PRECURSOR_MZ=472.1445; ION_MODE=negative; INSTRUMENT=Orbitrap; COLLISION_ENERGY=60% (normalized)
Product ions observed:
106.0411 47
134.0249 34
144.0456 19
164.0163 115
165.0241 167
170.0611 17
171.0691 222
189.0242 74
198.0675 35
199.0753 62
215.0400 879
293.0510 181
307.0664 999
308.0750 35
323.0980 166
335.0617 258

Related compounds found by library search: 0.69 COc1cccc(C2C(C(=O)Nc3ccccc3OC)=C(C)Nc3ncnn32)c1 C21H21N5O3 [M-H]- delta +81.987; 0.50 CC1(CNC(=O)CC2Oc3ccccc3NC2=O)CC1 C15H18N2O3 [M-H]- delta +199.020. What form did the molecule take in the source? [M-H]-. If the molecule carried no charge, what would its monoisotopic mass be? 473.1522. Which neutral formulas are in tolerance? C15H27ClF2N7O4P (-0.2 ppm), C25H23N5O3S (-0.8 ppm), C16H25FN9O3PS (-1.0 ppm), C18H29F2NO9S (-2.8 ppm); 140 CHNOPSFCl formulas within 5 ppm. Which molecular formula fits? C25H23N5O3S. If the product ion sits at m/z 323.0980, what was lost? C8H7NO2. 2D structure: COc1ccc(NC(=O)C2=C(C)Nc3nc(-c4cccs4)nn3C2c2ccccc2OC)cc1.
